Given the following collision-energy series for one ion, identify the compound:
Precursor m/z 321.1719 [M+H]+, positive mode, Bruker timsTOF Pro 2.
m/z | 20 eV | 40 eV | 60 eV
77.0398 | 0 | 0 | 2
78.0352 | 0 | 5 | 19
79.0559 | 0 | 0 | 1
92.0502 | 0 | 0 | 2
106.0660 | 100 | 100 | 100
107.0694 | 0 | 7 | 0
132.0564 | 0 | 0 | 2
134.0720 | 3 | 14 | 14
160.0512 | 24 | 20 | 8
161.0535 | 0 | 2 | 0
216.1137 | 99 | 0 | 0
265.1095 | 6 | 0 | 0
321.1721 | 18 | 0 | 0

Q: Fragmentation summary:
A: 216.1137 C12H14N3O+; 160.0512 C8H6N3O+; 134.0720 C7H8N3+; 106.0660 C7H8N+; 78.0352 C5H4N+
Q: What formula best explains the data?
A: C19H20N4O
Q: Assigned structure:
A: O=C(CC1CC1)Nc1nc2ccccc2n1CCc1ccccn1
